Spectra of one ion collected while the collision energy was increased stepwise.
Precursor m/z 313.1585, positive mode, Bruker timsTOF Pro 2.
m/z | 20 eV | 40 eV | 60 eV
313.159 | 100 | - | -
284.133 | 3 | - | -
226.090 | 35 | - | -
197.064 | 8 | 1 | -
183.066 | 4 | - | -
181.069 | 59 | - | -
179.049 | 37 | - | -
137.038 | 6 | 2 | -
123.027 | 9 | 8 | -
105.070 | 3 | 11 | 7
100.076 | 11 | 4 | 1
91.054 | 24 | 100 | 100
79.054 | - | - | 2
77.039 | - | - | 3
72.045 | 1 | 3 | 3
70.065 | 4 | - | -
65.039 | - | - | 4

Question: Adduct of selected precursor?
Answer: [M+H]+
Question: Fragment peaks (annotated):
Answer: 226.090 C11H16NO2S+; 181.069 C10H13OS+; 100.076 C5H10NO+
Question: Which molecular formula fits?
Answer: C15H24N2O3S
Question: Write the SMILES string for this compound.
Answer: CN(C)C(=O)CCNS(=O)(=O)c1ccccc1C(C)(C)C
